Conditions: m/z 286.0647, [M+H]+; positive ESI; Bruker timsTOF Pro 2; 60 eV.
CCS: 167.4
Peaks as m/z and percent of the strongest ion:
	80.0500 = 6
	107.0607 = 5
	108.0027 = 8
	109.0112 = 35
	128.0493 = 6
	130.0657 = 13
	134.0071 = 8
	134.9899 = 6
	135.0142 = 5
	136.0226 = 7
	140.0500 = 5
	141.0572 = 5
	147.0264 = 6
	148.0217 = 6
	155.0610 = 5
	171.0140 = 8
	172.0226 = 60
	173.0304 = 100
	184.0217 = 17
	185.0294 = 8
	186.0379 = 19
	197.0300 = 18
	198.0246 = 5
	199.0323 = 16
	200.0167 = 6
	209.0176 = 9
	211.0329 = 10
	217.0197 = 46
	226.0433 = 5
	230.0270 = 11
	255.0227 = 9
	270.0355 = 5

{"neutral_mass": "285.0572", "fragments": "255.0227 C13H7N2O2S+, 211.0329 C12H7N2S+, 172.0226 C10H6NS+", "formula": "C14H11N3O2S", "groups": "carboxylic acid; benzene ring; pyrazole; thiazole", "smiles": "C(=O)(O)c1ccc2nc(C=Cc3cnn(C)c3)sc2c1"}
